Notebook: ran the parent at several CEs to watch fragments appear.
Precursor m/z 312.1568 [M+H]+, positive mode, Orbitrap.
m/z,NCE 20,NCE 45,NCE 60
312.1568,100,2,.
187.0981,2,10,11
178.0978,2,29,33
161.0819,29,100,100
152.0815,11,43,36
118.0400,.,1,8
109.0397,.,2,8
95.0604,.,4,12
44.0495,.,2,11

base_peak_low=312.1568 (C15H18N7O+); base_peak_high=161.0819 (C8H9N4+)
Main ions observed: 187.0981 C10H11N4+; 178.0978 C9H12N3O+; 161.0819 C8H9N4+; 152.0815 C7H10N3O+; 44.0495 C2H6N+. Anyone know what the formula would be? C15H17N7O. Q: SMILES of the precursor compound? COc1ccnc(N2CCN(c3ncnc4[nH]ccc34)CC2)n1.
